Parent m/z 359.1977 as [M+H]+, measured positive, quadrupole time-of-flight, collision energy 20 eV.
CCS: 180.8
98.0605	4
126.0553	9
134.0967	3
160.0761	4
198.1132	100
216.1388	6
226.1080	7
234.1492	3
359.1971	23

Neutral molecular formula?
C20H26N2O4
Peak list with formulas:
226.1080 C11H16NO4+; 198.1132 C10H16NO3+; 126.0553 C6H8NO2+
Annotation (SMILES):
CC(C)C(OC(=O)C1CCC(=O)NC1)C(=O)N1CCCc2ccccc21
